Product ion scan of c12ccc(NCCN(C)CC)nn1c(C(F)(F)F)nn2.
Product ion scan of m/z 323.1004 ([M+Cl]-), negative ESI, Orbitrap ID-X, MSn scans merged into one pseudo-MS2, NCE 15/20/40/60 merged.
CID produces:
m/z (Th)     intensity    ion
287.1238     67           C11H14F3N6-
242.0660     3            C9H7F3N5-
215.0424     11           C7H4F3N5-
196.0173     7
195.0140     4
188.0315     2
187.0236     100          C6H2F3N4-
160.0128     2
159.0174     16
132.0068     2
108.0067     3
89.0145      8
88.0004      10
64.0192      4
